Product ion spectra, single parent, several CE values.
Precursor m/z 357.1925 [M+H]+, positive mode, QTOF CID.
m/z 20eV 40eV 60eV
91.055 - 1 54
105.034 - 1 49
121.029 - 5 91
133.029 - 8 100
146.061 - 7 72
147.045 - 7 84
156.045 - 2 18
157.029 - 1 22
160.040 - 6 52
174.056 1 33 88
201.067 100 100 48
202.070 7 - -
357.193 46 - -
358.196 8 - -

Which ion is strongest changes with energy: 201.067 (C11H9N2O2+) at the low end, 133.029 (C8H5O2+) at the high end.
Best-fit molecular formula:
C19H24N4O3
Inferred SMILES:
Cn1cc(Oc2ccccc2C(=O)N2CCN(C3CCOC3)CC2)cn1
